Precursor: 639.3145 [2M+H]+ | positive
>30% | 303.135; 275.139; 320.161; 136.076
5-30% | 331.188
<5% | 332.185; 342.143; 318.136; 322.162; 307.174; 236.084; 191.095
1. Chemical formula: C16H21N3O4
2. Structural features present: amide; lactam; methoxy; benzene ring
3. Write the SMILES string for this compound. COc1ccccc1N1CC(C(=O)NC(C)(C)C(N)=O)CC1=O
4. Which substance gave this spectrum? 2-{[1-(2-methoxyphenyl)-5-oxopyrrolidin-3-yl]formamido}-2-methylpropanamide
5. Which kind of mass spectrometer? Bruker timsTOF Pro 2
6. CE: 40 eV
7. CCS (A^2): 247.8
